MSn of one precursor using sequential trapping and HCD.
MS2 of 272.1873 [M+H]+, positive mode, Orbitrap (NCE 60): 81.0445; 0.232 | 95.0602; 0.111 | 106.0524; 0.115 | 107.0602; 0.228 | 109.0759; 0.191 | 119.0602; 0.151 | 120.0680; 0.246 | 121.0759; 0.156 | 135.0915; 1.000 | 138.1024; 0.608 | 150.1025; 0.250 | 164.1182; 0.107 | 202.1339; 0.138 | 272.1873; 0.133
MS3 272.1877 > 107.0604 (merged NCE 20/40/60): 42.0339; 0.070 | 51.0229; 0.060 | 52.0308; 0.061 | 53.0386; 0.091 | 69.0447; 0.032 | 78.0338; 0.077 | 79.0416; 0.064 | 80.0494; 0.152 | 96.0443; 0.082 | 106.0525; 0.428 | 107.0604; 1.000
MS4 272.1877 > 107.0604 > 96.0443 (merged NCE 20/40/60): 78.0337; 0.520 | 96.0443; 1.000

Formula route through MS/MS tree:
C15H22N5+ -(C9H15N3)-> C6H7N2+
Formula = C15H21N5
Smiles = CCc1cc(N2CCC(c3ncc[nH]3)CC2)nc(C)n1
